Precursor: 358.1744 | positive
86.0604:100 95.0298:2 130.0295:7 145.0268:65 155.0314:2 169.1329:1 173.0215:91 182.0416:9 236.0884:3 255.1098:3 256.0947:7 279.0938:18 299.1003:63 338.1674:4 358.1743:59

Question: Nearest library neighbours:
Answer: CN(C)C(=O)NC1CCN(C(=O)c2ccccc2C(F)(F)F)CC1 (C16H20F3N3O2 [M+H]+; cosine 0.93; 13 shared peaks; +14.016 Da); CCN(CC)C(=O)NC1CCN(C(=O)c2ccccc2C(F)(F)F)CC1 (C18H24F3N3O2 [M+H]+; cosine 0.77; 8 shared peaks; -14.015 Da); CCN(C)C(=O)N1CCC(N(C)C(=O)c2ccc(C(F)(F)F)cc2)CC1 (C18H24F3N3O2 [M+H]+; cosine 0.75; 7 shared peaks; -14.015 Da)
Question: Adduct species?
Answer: [M+H]+
Question: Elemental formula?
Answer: C17H22F3N3O2
Question: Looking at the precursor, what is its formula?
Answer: C17H23F3N3O2+
Question: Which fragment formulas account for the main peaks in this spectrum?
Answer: 299.1003 C14H14F3N2O2+; 279.0938 C14H13F2N2O2+; 173.0215 C8H4F3O+; 145.0268 C7H4F3+; 86.0604 C4H8NO+
Question: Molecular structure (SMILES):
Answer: CCN(C)C(=O)NC1CCN(C(=O)c2ccccc2C(F)(F)F)CC1
Question: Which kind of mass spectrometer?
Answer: Bruker timsTOF Pro 2
Question: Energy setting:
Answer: stepped 20/40/60 eV
Question: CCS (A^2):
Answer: 173.8
